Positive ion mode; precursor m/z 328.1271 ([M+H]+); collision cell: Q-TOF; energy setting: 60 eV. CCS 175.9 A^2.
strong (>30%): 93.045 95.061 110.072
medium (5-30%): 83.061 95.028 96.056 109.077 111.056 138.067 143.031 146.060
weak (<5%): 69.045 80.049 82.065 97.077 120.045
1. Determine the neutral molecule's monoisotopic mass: 327.1195
2. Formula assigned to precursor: C15H17F3N3O2+
3. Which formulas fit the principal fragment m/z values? 110.072 C5H8N3+; 96.056 C4H6N3+; 95.061 C5H7N2+; 93.045 C5H5N2+; 83.061 C4H7N2+
4. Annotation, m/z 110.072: C5H8N3+
5. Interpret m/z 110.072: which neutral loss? C10H9F3O2
6. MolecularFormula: C15H16F3N3O2
7. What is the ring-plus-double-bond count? 8
8. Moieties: amide; benzene ring; pyrazole; trifluoromethyl
9. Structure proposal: Cc1n[nH]cc1CNC(=O)C(C)Oc1ccccc1C(F)(F)F
